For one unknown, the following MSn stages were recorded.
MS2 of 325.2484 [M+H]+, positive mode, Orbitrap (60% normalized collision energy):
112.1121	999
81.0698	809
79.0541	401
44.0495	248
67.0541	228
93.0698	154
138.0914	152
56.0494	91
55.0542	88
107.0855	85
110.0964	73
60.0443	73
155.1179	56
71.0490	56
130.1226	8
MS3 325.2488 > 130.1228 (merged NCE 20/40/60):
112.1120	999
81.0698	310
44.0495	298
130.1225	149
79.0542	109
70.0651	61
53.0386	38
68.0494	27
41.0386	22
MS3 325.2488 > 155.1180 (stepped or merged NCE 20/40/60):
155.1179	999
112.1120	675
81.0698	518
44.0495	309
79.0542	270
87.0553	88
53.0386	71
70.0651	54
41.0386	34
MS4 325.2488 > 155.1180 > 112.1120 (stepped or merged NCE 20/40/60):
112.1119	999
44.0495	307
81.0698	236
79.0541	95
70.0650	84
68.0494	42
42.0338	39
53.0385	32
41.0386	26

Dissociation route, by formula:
C18H33N2O3+ -(C11H17NO2)-> C7H16NO+
C18H33N2O3+ -(C10H18O2)-> C8H15N2O+ -(CHNO)-> C7H14N+
Proposed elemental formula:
C18H32N2O3
Candidate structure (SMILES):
CN(CC1(O)CCCC1)C(=O)NC1CCOC2(CCCCC2)C1
